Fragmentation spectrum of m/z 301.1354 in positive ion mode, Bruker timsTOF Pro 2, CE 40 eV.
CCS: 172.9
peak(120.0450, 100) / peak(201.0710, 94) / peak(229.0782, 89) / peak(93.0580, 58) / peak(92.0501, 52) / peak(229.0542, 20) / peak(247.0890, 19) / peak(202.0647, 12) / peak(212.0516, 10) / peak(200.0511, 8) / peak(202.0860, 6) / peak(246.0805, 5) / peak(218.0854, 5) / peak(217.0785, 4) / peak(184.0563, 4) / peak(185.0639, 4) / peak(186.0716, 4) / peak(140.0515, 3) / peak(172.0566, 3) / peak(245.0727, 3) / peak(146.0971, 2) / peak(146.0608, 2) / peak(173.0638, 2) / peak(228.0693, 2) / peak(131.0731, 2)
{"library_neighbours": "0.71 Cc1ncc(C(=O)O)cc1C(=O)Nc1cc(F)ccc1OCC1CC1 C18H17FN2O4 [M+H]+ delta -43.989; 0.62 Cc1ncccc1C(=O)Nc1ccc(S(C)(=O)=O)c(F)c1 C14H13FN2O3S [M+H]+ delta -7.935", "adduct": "[M+H]+", "candidate_formulas": "C10H17FN8S (+0.1 ppm), C17H17FN2O2 (+2.4 ppm), C14H21ClF4 (+4.4 ppm); 35 CHNOPSFCl formulas within 10 ppm", "formula": "C17H17FN2O2", "precursor_ion": "C17H18FN2O2+", "fragments": "247.0890 C13H12FN2O2+, 246.0805 C13H11FN2O2+, 229.0782 C13H10FN2O+, 229.0542 C13H8FNO2+, 218.0854 C12H11FN2O+, 217.0785 C12H10FN2O+, 212.0516 C13H7FNO+, 200.0511 C12H7FNO+", "smiles": "Cc1ncccc1C(=O)Nc1cc(F)ccc1OCC1CC1", "name": "N-[2-(cyclopropylmethoxy)-5-fluorophenyl]-2-methylpyridine-3-carboxamide"}
